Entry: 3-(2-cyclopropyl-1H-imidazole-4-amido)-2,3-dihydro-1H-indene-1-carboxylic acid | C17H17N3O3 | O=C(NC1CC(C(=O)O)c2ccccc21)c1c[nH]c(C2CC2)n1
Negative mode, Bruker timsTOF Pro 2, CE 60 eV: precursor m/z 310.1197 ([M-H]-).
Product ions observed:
Major, > 30 %: 106.0535 / 107.0612
Moderate, 5–30 %: 115.0553 / 132.0558
Minor, ≤ 5 %: 91.0289 / 131.0482 / 150.0692
